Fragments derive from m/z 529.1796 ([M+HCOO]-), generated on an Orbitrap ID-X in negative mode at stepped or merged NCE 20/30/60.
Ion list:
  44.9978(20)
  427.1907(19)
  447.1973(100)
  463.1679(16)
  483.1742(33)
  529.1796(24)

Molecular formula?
C25H31ClF2O5
Structural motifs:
ester, ketone, alcohol, steroid-type tetracycle
Best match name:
Halobetasol propionate
Candidate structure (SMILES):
C1=CC2(C)C(=CC1=O)C(F)CC1C3CC(C)C(OC(=O)CC)(C(=O)CCl)C3(C)CC(O)C12F
